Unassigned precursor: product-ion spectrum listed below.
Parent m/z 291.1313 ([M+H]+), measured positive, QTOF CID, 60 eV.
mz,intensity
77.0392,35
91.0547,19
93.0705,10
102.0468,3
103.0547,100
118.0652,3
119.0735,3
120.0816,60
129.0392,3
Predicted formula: C16H16F2N2O
2D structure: CN(C(=O)C(N)Cc1ccccc1)c1ccc(F)c(F)c1
